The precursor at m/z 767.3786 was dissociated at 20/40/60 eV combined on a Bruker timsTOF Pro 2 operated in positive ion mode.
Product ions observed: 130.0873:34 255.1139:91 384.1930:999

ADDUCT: [2M+H]+
NEUTRAL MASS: 383.1845
FORMULA: C21H25N3O4
RDBE: 11
SMILES: Cc1cccc(Oc2cc(CNC(=O)N3CC4COCC(C3)O4)ccn2)c1C
NAME: N-{[2-(2,3-dimethylphenoxy)pyridin-4-yl]methyl}-3,9-dioxa-7-azabicyclo[3.3.1]nonane-7-carboxamide
